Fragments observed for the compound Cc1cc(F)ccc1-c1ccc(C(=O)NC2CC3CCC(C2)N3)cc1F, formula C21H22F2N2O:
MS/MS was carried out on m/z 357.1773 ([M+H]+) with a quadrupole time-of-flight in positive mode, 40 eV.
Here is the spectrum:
strong (>30%): 231.0626 [C14H9F2O+] 248.0893 [C14H12F2NO+]
medium (5-30%): 93.0702 [C7H9+] 91.0546 [C7H7+] 205.0831 [C13H11F2+] 185.0767 [C13H10F+] 77.0389 [C6H5+] 84.0811 [C5H10N+] 183.0617
weak (<5%): 340.1518 [C21H20F2NO+] 165.0705 203.0677 [C13H9F2+]
Ion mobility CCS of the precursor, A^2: 202.7
